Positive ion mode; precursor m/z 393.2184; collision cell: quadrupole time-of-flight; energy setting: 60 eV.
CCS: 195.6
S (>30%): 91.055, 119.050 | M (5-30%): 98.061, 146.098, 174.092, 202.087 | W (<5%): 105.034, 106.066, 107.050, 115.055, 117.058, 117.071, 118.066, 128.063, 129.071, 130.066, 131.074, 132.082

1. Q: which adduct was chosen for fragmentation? [M+H]+
2. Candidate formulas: C24H28N2O3 (+2.9 ppm), C11H30F2N8O3S (-4.7 ppm), C24H31ClF2 (+7.4 ppm), C29H28O (-7.4 ppm), C18H30F6O2 (-9.9 ppm); 62 CHNOPSFCl formulas within 10 ppm
3. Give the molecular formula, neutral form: C24H28N2O3
4. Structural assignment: O=C1CCCN1Cc1cccc(C(=O)N2CCC(c3ccccc3)C(CO)C2)c1
